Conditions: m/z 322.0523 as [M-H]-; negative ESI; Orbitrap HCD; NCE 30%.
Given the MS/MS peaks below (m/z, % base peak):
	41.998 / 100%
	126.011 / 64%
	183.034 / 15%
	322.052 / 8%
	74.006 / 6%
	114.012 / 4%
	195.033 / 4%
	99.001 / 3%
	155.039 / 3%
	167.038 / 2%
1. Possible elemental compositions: C9H20F2NO3PS2 (+1.7 ppm), C11H16ClFN3O3P (-1.9 ppm), C13H14ClN5OS (-3.7 ppm); 40 CHNOPSFCl formulas within 5 ppm
2. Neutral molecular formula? C13H14ClN5OS
3. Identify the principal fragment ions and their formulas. 195.033 C9H8ClN2O-, 183.034 C8H8ClN2O-, 41.998 CNO-
4. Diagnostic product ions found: 41.998 = cyanate
5. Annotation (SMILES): Cc1nnc(N2CC(NC(=O)Nc3cccc(Cl)c3)C2)s1
